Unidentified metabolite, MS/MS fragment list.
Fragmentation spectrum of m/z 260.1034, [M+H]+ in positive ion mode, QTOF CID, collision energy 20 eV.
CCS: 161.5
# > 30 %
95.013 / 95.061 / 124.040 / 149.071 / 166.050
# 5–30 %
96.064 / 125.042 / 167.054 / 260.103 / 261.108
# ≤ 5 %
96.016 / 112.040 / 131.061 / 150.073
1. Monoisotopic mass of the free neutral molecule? 259.0957
2. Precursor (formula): C13H14N3O3+
3. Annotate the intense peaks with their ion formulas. 166.050 C8H8NO3+; 149.071 C8H9N2O+; 124.040 C6H6NO2+; 112.040 C5H6NO2+; 95.061 C5H7N2+; 95.013 C5H3O2+
4. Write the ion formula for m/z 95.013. C5H3O2+
5. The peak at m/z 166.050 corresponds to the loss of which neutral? C5H6N2
6. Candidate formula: C13H13N3O3
7. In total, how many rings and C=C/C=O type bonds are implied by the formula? 9
8. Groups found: amide; pyridine; furan
9. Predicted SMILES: O=C(CCNC(=O)c1ccoc1)Nc1cccnc1
